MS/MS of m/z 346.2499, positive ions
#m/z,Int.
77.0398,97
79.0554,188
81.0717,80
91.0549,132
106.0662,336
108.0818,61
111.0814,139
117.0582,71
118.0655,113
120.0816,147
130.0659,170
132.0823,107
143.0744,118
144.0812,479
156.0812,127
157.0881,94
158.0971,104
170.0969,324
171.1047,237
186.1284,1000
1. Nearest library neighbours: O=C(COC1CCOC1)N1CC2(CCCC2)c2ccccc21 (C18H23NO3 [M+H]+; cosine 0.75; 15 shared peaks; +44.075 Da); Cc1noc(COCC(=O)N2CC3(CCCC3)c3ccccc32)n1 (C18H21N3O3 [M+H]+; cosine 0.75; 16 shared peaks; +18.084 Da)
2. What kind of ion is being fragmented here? [M+H]+
3. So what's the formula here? C20H31N3O2
4. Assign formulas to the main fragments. 186.1284 C13H16N+, 144.0812 C10H10N+, 106.0662 C7H8N+
5. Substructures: amide; methoxy; tertiary amine; aniline nitrogen; benzene ring; piperidine
6. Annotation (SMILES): COC1CCC(Nc2ccccc2CN2CCCC(C(N)=O)C2)CC1
7. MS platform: Bruker timsTOF Pro 2
8. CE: 60 eV
9. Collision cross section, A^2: 181.9
